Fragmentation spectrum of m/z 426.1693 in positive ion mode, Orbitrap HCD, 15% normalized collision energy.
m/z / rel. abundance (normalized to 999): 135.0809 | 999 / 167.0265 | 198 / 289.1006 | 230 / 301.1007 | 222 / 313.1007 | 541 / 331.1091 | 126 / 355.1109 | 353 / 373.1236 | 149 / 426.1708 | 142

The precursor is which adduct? [M+NH4]+
Candidate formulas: C15H20F4N6OS (-0.2 ppm), C11H22FN10O2PS (-3.6 ppm), C20H26ClN2O3P (-3.6 ppm), C21H25ClO6 (+3.7 ppm); 96 CHNOPSFCl formulas within 5 ppm
Formula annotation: C21H25ClO6
What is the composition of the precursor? C21H29ClNO6+
Determine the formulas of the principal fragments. 355.1109 C21H20ClO3+, 313.1007 C19H18ClO2+, 135.0809 C9H11O+
Assigned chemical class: Organooxygen compounds / Carbohydrates and carbohydrate conjugates
Title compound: Dapagliflozin
2D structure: CCOc1ccc(Cc2cc(C3OC(CO)C(O)C(O)C3O)ccc2Cl)cc1
